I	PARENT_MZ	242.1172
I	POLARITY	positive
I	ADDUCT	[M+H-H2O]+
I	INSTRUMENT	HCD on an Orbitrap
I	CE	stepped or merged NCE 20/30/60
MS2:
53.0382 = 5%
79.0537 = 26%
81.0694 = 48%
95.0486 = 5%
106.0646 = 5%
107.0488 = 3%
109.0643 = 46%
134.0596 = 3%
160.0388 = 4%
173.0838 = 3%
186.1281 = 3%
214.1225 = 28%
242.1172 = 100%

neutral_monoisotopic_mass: 259.1208
Precursor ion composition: C15H16NO2+
What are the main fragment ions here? 214.1225 C14H16NO+; 160.0388 C9H6NO2+; 109.0643 C7H9O+; 106.0646 C7H8N+; 95.0486 C6H7O+; 81.0694 C6H9+; 79.0537 C6H7+; 53.0382 C4H5+
Annotate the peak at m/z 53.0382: C4H5+
What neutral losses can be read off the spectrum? CO (carbon monoxide) to 214.1225
Empirical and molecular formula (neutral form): C15H17NO3
Number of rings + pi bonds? 8
Predicted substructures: carboxylic acid, amide, benzene ring
Candidate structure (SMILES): Cc1ccc(NC(=O)C2C3CCCC32)cc1C(=O)O
